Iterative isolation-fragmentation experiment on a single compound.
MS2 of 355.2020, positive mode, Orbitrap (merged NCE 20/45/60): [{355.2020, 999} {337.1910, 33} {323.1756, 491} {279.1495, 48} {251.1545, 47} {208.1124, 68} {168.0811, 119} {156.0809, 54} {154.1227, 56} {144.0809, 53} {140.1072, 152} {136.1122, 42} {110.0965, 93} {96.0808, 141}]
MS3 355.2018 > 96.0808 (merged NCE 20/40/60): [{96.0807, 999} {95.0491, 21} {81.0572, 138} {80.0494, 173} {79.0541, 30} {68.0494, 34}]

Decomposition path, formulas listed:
C21H27N2O3+ -(C15H17NO3)-> C6H10N+
Question: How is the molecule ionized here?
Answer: [M+H]+
Question: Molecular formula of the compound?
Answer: C21H26N2O3
Question: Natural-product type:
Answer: Alkaloids / Tryptophan alkaloids / Aspidosperma type
Question: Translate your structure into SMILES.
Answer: COC(=O)C1=C2Nc3ccccc3C23CCN2CCCC(C(C)O)(C1)C23
Question: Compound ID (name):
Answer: Minovincinine
